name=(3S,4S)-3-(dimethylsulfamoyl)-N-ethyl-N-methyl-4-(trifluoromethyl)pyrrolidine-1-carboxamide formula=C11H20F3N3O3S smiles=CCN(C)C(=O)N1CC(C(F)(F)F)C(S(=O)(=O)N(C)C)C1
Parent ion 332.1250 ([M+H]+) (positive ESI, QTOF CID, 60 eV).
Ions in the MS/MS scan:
82.0656=52, 86.0605=100, 89.0200=21, 97.0893=10, 109.0265=35, 116.0314=65, 136.0374=10, 144.0261=16, 146.0782=14, 151.0615=12, 164.0338=10, 166.0848=61
